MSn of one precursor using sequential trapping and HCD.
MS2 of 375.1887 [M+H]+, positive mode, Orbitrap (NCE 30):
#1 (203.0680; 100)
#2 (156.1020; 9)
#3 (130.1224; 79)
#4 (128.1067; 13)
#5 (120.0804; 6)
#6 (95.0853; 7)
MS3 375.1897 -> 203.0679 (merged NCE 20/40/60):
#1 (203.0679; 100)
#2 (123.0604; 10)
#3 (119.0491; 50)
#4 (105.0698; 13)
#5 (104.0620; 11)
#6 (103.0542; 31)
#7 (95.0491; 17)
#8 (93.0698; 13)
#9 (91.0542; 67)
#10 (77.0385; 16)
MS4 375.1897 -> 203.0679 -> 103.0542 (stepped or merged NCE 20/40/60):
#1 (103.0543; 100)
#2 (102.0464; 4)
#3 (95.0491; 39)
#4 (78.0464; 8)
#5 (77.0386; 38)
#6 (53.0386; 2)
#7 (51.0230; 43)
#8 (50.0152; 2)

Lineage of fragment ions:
C18H26F3N2O3+ -(C8H16N2O2)-> C10H10F3O+ -(C2H3F3O)-> C8H7+
formula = C18H25F3N2O3
smiles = CC(CC1CCOC1)NC(=O)NCc1ccc(COCC(F)(F)F)cc1
